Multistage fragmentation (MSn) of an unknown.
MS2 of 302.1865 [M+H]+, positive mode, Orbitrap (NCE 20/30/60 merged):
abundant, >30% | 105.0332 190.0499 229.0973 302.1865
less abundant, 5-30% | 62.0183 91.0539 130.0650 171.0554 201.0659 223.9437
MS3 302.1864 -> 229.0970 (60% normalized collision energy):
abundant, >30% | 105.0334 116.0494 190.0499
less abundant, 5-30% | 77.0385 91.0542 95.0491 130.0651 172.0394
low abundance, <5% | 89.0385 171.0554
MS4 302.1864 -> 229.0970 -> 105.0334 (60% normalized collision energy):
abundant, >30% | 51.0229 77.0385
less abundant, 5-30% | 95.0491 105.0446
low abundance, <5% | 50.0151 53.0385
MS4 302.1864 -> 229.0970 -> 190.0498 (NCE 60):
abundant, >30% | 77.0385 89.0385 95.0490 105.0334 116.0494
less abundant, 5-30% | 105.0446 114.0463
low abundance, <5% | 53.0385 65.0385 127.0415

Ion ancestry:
C17H24N3O2+ -(C4H11N)-> C13H13N2O2+
Predicted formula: C17H23N3O2. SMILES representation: CCN(CC)CCCNC(=O)c1cc(-c2ccccc2)on1.
